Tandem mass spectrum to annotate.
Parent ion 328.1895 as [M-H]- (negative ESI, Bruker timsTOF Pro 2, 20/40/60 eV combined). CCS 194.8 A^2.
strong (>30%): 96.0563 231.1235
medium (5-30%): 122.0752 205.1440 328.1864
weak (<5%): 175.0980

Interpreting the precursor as [M-H]- gives M = 328.1895 + 1.0073, i.e. 329.1968 Da.
Q: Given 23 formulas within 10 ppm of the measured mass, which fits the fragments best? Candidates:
C16H23N7O +1.1 ppm, 100%
C15H27N3O5 +5.2 ppm, 100%
C16H28FN3OS +9.3 ppm, 100%
C15H30F3NOS -9.9 ppm, 96%
Spectrum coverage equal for C16H23N7O and C15H27N3O5. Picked C16H23N7O, +1.1 ppm, RDBE 9.
Fragment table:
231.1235 C12H15N4O-, loss of C4H7N3
205.1440 C11H17N4-, loss of C5H5N3O
175.0980 C9H11N4-, loss of C7H11N3O
96.0563 C4H6N3-, loss of C12H16N4O
Possible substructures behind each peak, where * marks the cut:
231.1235 *C(=O)NC1CCN(c2cc(CC)ncn2)CC1
205.1440 *NC1CCN(c2cc(CC)ncn2)CC1
175.0980 *NC1CCN(c2cc(*)ncn2)CC1
96.0563 *Nc1cnn(C)c1
What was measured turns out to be C(=O)(Nc1cnn(C)c1)NC1CCN(c2cc(CC)ncn2)CC1, i.e. C16H23N7O.
